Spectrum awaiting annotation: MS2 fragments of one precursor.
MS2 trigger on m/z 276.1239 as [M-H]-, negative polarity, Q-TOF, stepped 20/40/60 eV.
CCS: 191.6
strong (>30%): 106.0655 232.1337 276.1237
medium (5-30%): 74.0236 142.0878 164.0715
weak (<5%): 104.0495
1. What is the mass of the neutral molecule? 277.1314
2. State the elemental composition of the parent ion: C15H18NO4-
3. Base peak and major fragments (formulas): 232.1337 C14H18NO2-; 164.0715 C9H10NO2-; 142.0878 C7H12NO2-; 106.0655 C7H8N-; 74.0236 C2H4NO2-
4. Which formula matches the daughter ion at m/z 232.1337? C14H18NO2-
5. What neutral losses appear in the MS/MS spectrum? CO2 (carbon dioxide) to 232.1337
6. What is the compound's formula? C15H19NO4
7. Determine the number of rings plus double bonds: 7
8. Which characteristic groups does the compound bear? carboxylic acid, amide, benzene ring
9. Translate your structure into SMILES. Cc1ccc(NC(=O)COC2CCCC2)cc1C(=O)O
10. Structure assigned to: 5-[2-(cyclopentyloxy)acetamido]-2-methylbenzoic acid
